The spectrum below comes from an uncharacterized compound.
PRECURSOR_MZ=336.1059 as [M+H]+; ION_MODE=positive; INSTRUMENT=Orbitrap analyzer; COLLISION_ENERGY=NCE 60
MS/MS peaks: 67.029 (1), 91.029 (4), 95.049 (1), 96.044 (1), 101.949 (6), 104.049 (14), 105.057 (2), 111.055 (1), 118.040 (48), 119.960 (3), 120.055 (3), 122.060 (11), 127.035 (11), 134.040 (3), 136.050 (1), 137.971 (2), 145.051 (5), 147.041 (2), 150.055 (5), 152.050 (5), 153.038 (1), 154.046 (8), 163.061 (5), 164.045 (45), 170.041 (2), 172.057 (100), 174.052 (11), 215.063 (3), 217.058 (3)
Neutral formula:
C15H12F3N5O
SMILES:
O=C(NC(C)c1ccc(C(F)(F)F)nc1)c1ccnc2ccnn12
